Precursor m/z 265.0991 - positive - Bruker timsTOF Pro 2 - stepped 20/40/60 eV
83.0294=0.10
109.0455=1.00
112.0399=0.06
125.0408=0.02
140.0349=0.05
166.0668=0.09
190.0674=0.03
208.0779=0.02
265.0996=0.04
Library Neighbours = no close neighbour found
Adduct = [M+H]+
Neutral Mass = 264.0910
Formula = C13H13FN2O3
Precursor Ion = C13H14FN2O3+
Fragments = 166.0668 C9H9FNO+, 140.0349 C6H6NO3+, 112.0399 C5H6NO2+, 109.0455 C7H6F+
Rdbe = 8
Smiles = Cc1cc(OCC(=O)NCc2ccccc2F)no1
